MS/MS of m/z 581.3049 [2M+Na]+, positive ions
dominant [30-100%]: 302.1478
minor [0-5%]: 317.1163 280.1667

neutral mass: 279.1583
formula: C14H21N3O3
fragments: 302.1478 C14H21N3NaO3+
instrument: Bruker timsTOF Pro 2
collision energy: 40 eV
ccs: 231.2
